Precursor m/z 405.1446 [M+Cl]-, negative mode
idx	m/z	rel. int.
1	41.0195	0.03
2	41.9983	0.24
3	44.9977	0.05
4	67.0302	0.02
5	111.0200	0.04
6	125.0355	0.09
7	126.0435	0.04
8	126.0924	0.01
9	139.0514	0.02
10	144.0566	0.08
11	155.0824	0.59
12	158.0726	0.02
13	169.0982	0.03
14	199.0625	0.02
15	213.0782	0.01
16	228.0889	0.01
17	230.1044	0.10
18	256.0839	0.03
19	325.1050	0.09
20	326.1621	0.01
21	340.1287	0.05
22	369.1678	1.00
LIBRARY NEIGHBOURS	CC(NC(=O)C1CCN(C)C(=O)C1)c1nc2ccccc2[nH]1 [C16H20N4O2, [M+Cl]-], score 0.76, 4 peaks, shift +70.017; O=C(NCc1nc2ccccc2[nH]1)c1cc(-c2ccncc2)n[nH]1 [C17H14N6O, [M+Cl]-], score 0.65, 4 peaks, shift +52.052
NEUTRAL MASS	370.1753
CANDIDATE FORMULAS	C18H22N6O3 (-0.4 ppm), C20H25F3O3 (-1.0 ppm), C13H25F3N6OS (-2.9 ppm), C17H26N2O7 (+3.2 ppm), C23H27FOS (-4.0 ppm); 36 CHNOPSFCl formulas within 5 ppm
FORMULA	C18H22N6O3
FRAGMENTS	369.1678 C18H21N6O3-; 155.0824 C7H11N2O2-; 41.9983 CNO-
DIAGNOSTIC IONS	41.9983 = cyanate
SMILES	CCC1(CC)NC(=O)N(CC(=O)NCc2ccnc(-n3ccnc3)c2)C1=O
NAME	2-(4,4-diethyl-2,5-dioxoimidazolidin-1-yl)-N-{[2-(1H-imidazol-1-yl)pyridin-4-yl]methyl}acetamide
INSTRUMENT	Orbitrap ID-X, MSn scans merged into one pseudo-MS2
COLLISION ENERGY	merged NCE 15/20/40/60
